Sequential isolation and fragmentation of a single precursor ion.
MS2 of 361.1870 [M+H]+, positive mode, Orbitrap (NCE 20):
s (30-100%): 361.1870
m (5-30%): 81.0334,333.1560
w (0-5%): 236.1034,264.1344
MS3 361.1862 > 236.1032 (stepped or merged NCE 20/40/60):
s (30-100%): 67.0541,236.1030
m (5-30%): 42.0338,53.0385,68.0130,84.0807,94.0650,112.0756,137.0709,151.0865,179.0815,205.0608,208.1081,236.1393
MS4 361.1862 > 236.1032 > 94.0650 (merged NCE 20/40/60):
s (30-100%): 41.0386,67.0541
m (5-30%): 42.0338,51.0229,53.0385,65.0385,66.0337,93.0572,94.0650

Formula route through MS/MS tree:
C18H25N4O4+ -(C7H11NO)-> C11H14N3O3+ -(C5H6N2O3)-> C6H8N+
Q: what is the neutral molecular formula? C18H24N4O4. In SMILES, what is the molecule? N(Cc1ccco1)C(=O)C1CCCN(c2cc(=O)n(C)c(=O)n2CC)C1. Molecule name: 1-(3-ETHYL-1-METHYL-2,6-DIOXO-1,2,3,6-TETRAHYDROPYRIMIDIN-4-YL)-N-[(FURAN-2-YL)METHYL]PIPERIDINE-3-CARBOXAMIDE.
